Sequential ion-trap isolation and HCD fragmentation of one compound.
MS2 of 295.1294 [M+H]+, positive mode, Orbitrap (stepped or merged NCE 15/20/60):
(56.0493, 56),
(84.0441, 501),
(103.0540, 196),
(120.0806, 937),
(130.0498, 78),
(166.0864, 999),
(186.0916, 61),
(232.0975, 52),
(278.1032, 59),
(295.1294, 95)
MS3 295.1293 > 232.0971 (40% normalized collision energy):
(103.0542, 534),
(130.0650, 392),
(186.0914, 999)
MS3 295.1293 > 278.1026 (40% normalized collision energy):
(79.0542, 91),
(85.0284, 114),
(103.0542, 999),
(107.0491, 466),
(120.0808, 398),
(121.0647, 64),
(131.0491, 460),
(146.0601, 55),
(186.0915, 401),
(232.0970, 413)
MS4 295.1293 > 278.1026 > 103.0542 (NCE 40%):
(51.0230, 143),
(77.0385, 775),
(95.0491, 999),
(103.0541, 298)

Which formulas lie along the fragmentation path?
C14H19N2O5+ -(CH5NO2)-> C13H14NO3+
C14H19N2O5+ -(H3N)-> C14H16NO5+ -(C6H9NO5)-> C8H7+
FORMULA	C14H18N2O5
CLASS	Carboxylic acids and derivatives / Amino acids, peptides, and analogues
SMILES	c1ccccc1CC(NC(=O)CCC(N)C(=O)O)C(=O)O
NAME	H-gamma-glu-phe-oh
